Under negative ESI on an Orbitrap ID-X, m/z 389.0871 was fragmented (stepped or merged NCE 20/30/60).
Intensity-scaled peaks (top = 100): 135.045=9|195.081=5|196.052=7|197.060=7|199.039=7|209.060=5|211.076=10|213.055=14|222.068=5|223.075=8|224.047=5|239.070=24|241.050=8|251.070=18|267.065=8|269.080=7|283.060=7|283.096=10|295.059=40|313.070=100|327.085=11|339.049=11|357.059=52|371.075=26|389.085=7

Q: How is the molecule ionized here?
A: [M-H]-
Q: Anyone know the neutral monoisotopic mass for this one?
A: 390.0951
Q: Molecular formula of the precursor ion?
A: C19H17O9-
Q: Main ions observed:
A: 371.075 C19H15O8-; 357.059 C18H13O8-; 339.049 C18H11O7-; 327.085 C18H15O6-; 313.070 C17H13O6-; 295.059 C17H11O5-; 283.096 C17H15O4-; 135.045 C8H7O2-
Q: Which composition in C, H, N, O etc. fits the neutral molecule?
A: C19H18O9
Q: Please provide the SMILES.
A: COCc1c(O)c(C(=O)O)c(C)c2c1OC(=O)c1c(C)cc(O)c(CO)c1O2
